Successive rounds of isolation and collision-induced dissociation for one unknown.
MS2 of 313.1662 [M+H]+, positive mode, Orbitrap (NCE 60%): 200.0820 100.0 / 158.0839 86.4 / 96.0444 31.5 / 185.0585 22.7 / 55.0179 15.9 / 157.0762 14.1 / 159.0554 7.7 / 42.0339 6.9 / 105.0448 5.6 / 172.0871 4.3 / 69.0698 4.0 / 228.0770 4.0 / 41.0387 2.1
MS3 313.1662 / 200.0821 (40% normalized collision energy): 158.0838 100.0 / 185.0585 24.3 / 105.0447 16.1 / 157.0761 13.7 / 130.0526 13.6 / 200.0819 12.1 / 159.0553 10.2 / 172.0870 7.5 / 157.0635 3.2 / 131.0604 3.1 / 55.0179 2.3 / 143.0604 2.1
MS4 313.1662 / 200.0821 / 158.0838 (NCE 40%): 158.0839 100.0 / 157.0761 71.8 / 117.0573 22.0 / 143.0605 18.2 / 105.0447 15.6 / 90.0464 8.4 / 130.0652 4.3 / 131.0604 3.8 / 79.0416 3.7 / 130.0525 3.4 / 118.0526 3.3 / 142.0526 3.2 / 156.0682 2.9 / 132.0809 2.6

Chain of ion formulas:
C17H21N4O2+, minus C6H11NO gives C11H10N3O+, minus CNO gives C10H10N2+
formula	C17H20N4O2
smiles	Cc1nc(-c2cccnc2)[nH]c(=O)c1CC(=O)NC(C)C1CC1
